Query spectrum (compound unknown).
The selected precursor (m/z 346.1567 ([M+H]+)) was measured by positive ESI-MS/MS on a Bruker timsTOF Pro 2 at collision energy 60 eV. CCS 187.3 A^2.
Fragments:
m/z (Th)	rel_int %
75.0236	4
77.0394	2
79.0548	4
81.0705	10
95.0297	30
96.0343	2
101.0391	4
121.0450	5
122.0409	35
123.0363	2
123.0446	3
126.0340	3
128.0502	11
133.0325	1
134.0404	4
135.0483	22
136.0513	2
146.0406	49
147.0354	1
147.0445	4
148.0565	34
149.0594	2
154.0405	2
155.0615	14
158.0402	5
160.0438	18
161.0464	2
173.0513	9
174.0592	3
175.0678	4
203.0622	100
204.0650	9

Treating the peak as [M+H]+ leaves a neutral of 346.1567 - 1.0073 = 345.1494 Da.
Exam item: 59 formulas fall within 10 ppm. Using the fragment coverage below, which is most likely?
C18H20FN3O3 +1.6 ppm, 97%
C11H28N3O5PS +2.0 ppm, 77%
C12H21FN7O2P +4.6 ppm, 70%
C16H17F2N7 -5.6 ppm, 69%
The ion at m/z 95.0297 discriminates the candidates: C18H20FN3O3 gives C6H4F+, while C11H28N3O5PS offers no subformula.
Given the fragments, C18H20FN3O3 is the most plausible formula (+1.6 ppm; RDBE 10).
Assigned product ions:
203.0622 C11H8FN2O+, loss of C7H13NO2
160.0438 C9H5FN2+, loss of C9H16NO3
146.0406 C9H5FN+, loss of C9H16N2O3
95.0297 C6H4F+, loss of C12H17N3O3
81.0705 C6H9+, loss of C12H12FN3O3
So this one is 4-[1-(4-fluorophenyl)-4-methyl-1H-pyrazole-3-amido]cyclohexane-1-carboxylic acid, C18H20FN3O3, with SMILES Cc1cn(-c2ccc(F)cc2)nc1C(=O)NC1CCC(C(=O)O)CC1.
